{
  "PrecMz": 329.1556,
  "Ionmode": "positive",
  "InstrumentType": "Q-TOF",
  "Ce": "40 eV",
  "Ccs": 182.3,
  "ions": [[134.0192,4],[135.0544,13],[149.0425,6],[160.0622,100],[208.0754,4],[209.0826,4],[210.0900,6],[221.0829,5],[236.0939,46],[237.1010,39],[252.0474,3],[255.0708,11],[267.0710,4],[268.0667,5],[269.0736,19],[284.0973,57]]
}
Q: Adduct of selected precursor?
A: [M+H]+
Q: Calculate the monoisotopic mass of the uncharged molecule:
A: 328.1470
Q: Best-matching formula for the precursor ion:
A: C16H21N6S+
Q: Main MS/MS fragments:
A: 284.0973 C14H14N5S+; 236.0939 C13H10N5+; 160.0622 C7H6N5+
Q: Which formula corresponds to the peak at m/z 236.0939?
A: C13H10N5+
Q: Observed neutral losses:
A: C2H7N (dimethylamine or ethylamine) to 284.0973
Q: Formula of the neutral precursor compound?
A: C16H20N6S
Q: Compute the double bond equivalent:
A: 10
Q: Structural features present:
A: tertiary amine, thioether, benzene ring, imidazole, pyrimidine
Q: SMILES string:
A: CSc1ccc(C(CNc2ncnc3nc[nH]c23)N(C)C)cc1
